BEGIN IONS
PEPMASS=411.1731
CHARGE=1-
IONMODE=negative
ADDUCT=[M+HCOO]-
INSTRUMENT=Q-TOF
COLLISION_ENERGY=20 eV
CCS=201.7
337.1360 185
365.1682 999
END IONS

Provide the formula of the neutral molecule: C22H23FN2O2. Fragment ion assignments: 365.1682 C22H22FN2O2-; 337.1360 C20H18FN2O2-. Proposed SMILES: O=C(NC1(c2ccc(F)cc2)CCC1)c1cccc(CN2CCCC2=O)c1.
